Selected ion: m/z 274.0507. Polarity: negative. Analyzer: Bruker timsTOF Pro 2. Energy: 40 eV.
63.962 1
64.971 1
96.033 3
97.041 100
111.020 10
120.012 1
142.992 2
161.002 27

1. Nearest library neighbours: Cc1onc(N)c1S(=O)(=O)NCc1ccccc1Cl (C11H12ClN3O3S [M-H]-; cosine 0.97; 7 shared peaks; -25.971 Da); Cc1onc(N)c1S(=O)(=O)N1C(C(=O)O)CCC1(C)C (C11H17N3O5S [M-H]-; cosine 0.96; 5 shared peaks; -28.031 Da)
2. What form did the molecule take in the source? [M-H]-
3. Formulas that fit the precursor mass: C15H11F2NS (-0.2 ppm), C9H13N3O5S (+1.4 ppm), C12H10ClN5O (+2.1 ppm), C11H15Cl2N3O (-4.5 ppm), C7H16ClFN3O3P (-8.0 ppm); 42 CHNOPSFCl formulas within 10 ppm
4. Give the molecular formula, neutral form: C9H13N3O5S
5. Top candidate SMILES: C=CCN(CC(=O)O)S(=O)(=O)c1c(N)noc1C
